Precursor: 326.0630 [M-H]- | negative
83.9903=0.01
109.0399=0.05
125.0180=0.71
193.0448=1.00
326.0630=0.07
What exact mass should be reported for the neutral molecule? 327.0711
Formula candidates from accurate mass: C12H12F2N5O2P (+1.9 ppm), C13H17N3O3S2 (-2.6 ppm), C13H20ClF2NS2 (+2.8 ppm), C7H13F4N3O7 (+4.0 ppm), C16H8F3N5 (-8.9 ppm); 77 CHNOPSFCl formulas within 10 ppm
Provide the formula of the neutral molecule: C13H17N3O3S2
What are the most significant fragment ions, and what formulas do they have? 193.0448 C9H9N2OS-; 125.0180 C5H5N2S-
Degree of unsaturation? 7
Which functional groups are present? amide, sulfonamide, thiazole
Annotated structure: O=C(Nc1nc2c(s1)CN(S(=O)(=O)C1CC1)CC2)C1CC1
Known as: N-[5-(cyclopropanesulfonyl)-4H,5H,6H,7H-[1,3]thiazolo[5,4-c]pyridin-2-yl]cyclopropanecarboxamide
Instrument: Bruker timsTOF Pro 2
Collision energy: 20/40/60 eV combined
Collision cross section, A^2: 185.6
